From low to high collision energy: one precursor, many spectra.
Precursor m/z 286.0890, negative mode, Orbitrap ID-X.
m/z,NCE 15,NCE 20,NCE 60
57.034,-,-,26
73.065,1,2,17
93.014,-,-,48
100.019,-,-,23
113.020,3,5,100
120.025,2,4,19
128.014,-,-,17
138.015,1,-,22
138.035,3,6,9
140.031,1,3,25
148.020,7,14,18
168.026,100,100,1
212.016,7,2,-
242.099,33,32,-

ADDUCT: [M-H]-
FRAGMENTS: 242.099 C12H14F2NO2-, 140.031 C7H4F2N-, 138.015 C7H2F2N-, 120.025 C7H3FN-, 113.020 C6H3F2-, 93.014 C6H2F-, 73.065 C4H9O-, 57.034 C3H5O-
FORMULA: C13H15F2NO4
SMILES: CC(C)(C)OC(=O)NC(C(=O)O)c1ccc(F)cc1F
